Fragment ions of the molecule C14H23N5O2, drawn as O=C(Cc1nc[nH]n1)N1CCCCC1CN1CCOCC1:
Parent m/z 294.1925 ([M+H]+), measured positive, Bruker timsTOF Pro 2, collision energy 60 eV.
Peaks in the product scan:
mz,Relative,ion
70.066,41,C4H8N+
79.054,40,C6H7+
81.070,73,C6H9+
82.040,564,C3H4N3+
82.066,82,C5H8N+
96.056,36,
96.081,52,C6H10N+
97.089,92,C6H11N+
98.097,1000,C6H12N+
109.051,59,C4H5N4+
110.035,247,C4H4N3O+
139.100,99,C6H11N4+
151.062,23,C6H7N4O+
207.125,262,C10H15N4O+
Collision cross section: 164.8
